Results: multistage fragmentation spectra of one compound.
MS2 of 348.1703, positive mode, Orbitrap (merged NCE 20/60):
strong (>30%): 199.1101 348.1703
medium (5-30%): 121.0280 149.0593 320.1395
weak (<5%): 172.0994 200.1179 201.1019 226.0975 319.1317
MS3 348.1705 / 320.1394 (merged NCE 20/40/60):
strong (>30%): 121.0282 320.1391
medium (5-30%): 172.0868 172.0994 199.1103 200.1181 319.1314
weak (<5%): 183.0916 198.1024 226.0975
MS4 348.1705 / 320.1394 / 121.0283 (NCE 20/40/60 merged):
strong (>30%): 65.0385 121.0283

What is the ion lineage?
C21H22N3O2+, minus C2H4 gives C19H18N3O2+, minus C12H13N3 gives C7H5O2+
1. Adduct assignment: [M+H]+
2. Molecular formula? C21H21N3O2
3. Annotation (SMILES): c1ccc(-c2cnc3n2CCC3)cc1NC(=O)c1ccc(OCC)cc1
